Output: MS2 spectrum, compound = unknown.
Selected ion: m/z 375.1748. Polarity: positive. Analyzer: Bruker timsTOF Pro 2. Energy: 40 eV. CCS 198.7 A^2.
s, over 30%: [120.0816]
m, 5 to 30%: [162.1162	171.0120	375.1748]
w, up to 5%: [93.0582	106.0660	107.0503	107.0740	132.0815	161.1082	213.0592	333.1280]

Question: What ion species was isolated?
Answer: [M+H]+
Question: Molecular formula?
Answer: C20H26N2O3S
Question: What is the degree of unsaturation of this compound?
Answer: 9
Question: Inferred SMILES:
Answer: c1cnccc1C1CCN(S(=O)(=O)c2ccc(OC(C)C)c(C)c2)CC1
